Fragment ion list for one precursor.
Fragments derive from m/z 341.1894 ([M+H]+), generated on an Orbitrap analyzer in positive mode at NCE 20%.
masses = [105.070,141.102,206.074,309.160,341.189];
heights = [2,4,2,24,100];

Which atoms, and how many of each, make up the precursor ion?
C17H29N2O3S+
How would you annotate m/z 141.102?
C7H13N2O+
Neutral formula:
C17H28N2O3S
State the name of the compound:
2,3,5,6-tetramethyl-N-(3-morpholin-4-ylpropyl)benzenesulfonamide
Any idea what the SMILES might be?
Cc1cc(C)c(C)c(S(=O)(=O)NCCCN2CCOCC2)c1C
